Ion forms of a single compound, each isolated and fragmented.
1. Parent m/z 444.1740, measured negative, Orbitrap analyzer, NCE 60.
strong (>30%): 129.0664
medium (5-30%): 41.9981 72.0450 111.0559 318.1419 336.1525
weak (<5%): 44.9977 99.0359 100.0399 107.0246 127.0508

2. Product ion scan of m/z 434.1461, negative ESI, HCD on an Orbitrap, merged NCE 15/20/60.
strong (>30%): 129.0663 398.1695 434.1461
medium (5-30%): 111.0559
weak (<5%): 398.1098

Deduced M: 399.1758 from 444.1740 as [M+HCOO]-; 399.1767 from 434.1461 as [M+Cl]-.
1. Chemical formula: C19H24F3N3O3
2. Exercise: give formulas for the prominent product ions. from the [M+HCOO]- precursor, 336.1525 C17H20F2N3O2-; 318.1419 C17H18F2N3O-; 129.0664 C5H9N2O2-; 111.0559 C5H7N2O-; 41.9981 CNO-
3. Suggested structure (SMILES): CC(=O)N1CC(O)CC1C(=O)NC1CN(CC(F)(F)F)CC1c1ccccc1
